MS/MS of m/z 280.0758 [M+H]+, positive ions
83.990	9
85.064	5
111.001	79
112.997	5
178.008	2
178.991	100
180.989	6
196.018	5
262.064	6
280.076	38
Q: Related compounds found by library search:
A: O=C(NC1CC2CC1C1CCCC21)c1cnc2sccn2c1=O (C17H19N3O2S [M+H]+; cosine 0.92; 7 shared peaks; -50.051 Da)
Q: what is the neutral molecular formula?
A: C12H13N3O3S
Q: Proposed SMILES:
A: C1COC(CNC(=O)c2cnc3sccn3c2=O)C1
Q: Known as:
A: 5-oxo-N-[(oxolan-2-yl)methyl]-5H-[1,3]thiazolo[3,2-a]pyrimidine-6-carboxamide
Q: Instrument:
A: Bruker timsTOF Pro 2
Q: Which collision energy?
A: 20/40/60 eV combined
Q: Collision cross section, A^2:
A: 157.3
